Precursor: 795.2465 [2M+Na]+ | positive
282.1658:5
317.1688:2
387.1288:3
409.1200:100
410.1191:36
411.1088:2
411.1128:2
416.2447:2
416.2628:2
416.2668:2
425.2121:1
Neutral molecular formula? C20H22N2O4S. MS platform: Bruker timsTOF Pro 2. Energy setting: 20 eV. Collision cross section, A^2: 263.0.
